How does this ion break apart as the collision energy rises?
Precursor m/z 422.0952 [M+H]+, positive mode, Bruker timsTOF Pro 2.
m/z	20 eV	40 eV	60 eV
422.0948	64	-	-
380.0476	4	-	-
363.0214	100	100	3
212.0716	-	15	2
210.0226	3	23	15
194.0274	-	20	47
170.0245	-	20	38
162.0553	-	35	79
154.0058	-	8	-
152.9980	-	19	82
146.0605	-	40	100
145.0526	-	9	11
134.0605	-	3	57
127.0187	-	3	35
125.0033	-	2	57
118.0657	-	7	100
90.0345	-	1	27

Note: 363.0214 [C16H12ClN2O4S+] is the top peak at low CE, replaced by 118.0657 [C8H8N+] once the energy is high.
Fragments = 363.0214 C16H12ClN2O4S+, 210.0226 C9H8NO3S+, 194.0274 C9H8NO2S+, 146.0605 C9H8NO+, 134.0605 C8H8NO+, 127.0187 C9H3O+, 118.0657 C8H8N+, 90.0345 C6H4N+
Formula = C19H20ClN3O4S
Smiles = CC(C)NC(=O)c1ccc(Cl)c(NS(=O)(=O)c2ccc3c(c2)CCC(=O)N3)c1
